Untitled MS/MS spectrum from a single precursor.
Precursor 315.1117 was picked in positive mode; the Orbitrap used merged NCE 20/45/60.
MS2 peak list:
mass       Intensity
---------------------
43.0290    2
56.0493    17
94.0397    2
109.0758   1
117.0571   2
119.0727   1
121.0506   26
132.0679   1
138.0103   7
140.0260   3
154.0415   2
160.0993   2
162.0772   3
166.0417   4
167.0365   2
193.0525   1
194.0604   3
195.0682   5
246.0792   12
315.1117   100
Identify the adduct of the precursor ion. [M+H]+. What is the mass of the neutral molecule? 314.1047. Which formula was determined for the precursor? C15H16ClN6+. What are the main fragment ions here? 195.0682 C10H12ClN2+; 166.0417 C9H9ClN+; 138.0103 C7H5ClN+; 121.0506 C5H5N4+; 56.0493 C3H6N+. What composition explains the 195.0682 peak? C10H12ClN2+. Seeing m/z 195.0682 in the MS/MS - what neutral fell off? C5H4N4. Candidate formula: C15H15ClN6. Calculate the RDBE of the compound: 11. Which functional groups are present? aniline nitrogen; benzene ring; piperazine; aryl chloride. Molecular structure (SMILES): Clc1ccc(N2CCN(c3ccc4nncn4n3)CC2)cc1.
